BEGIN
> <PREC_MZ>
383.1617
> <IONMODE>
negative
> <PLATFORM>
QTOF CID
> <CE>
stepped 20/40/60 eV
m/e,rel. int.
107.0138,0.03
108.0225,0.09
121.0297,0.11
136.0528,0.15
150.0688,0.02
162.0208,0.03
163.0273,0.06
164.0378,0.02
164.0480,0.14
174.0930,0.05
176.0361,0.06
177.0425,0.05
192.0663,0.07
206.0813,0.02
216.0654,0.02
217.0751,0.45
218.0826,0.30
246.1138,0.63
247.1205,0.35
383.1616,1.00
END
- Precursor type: [M-H]-
- Give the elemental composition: C21H24N2O5
- Peak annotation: 246.1138 C14H16NO3-; 218.0826 C12H12NO3-; 136.0528 C8H8O2-
- Substructures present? carboxylic acid; amide; benzene ring; pyridine; piperidine
- Output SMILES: CCOc1cc(C(=O)N2CCC(C(=O)O)CC2)ccc1OCc1cccnc1
- What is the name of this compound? 1-{3-ethoxy-4-[(pyridin-3-yl)methoxy]benzoyl}piperidine-4-carboxylic acid
